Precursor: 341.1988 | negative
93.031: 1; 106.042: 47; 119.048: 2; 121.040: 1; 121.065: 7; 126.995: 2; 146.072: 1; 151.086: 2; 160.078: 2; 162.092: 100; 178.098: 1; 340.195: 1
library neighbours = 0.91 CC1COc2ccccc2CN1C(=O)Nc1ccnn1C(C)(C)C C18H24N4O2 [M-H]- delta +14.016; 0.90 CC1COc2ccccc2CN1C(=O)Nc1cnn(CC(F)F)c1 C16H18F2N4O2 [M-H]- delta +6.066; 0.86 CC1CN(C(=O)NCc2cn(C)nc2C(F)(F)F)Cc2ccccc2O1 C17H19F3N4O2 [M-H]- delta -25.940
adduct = [M-H]-
formula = C19H26N4O2
fragments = 162.092 C10H12NO-; 121.065 C8H9O-; 106.042 C5H4N3-
rdbe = 9
smiles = CCCCn1ncc(NC(=O)N2Cc3ccccc3OCC2C)c1C
instrument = Bruker timsTOF Pro 2
collision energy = 40 eV
ccs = 191.3
